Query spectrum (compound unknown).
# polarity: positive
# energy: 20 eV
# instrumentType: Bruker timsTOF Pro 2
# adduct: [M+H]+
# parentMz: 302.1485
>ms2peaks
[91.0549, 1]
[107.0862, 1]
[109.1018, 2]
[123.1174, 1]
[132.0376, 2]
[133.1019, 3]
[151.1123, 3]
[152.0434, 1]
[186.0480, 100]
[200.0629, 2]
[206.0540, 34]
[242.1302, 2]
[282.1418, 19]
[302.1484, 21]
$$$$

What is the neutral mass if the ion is [M+H]+? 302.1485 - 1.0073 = 301.1412 Da.
Taking C14H18F3N3O from the 29 candidates at 10 ppm (+3.4 ppm error, RDBE 6).
Major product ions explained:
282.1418 C14H18F2N3O+, loss of hydrogen fluoride (FH)
206.0540 C7H7F3N3O+, loss of C7H12
186.0480 C7H6F2N3O+, loss of C7H13F
Each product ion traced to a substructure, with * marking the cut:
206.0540 *CC(*)C(=O)Nc1c[nH]nc1C(F)(F)F
Formula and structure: C14H18F3N3O; FC(F)(F)c1n[nH]cc1NC(=O)C1CC1C1CCCCC1
